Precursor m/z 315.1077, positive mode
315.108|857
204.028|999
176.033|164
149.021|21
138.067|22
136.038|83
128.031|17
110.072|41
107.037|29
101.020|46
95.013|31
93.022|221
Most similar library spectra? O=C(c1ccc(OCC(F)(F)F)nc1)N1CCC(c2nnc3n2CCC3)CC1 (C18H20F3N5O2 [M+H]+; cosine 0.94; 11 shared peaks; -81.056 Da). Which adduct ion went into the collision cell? [M+H]+. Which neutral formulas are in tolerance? C10H15ClN8O2 (-0.7 ppm), C15H17ClF2N2O (+2.2 ppm), C13H13F3N4O2 (+4.3 ppm), C11H10N10O2 (+5.1 ppm), C10H17F3N4O2S (-6.4 ppm); 54 CHNOPSFCl formulas within 10 ppm. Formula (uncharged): C13H13F3N4O2. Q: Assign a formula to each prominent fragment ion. 204.028 C8H5F3NO2+; 176.033 C7H5F3NO+; 101.020 C2H4F3O+. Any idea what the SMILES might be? CN(C(=O)c1ccc(OCC(F)(F)F)nc1)c1cnn(C)c1. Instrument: Bruker timsTOF Pro 2. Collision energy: 20/40/60 eV combined. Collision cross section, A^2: 178.7.
